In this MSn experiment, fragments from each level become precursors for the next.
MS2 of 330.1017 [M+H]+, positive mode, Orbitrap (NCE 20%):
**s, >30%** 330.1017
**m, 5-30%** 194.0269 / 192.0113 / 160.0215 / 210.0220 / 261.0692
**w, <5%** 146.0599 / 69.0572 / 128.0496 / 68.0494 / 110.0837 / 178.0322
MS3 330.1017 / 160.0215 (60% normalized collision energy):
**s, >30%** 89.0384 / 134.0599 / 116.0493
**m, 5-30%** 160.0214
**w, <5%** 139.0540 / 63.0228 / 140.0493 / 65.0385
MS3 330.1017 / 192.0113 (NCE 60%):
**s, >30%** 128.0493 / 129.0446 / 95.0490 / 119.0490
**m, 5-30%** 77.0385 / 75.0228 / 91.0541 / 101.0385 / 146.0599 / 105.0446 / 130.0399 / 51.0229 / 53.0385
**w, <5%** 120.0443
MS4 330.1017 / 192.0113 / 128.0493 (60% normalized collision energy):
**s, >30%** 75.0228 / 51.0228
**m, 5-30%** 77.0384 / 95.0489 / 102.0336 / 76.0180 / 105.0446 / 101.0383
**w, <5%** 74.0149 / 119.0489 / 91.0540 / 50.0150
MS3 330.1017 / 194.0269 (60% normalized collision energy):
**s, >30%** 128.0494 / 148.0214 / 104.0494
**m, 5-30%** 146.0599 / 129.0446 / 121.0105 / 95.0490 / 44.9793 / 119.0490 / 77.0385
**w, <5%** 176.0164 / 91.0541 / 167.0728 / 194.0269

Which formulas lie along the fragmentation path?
C15H16N5O2S+, minus C6H10N4 gives C9H6NO2S+, minus O2S gives C9H6N+
C15H16N5O2S+, minus C6H8N4 gives C9H8NO2S+
Candidate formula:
C15H15N5O2S
Enter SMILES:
O=S(=O)(c1cccc2cccnc12)N1CCC(n2ccnn2)C1
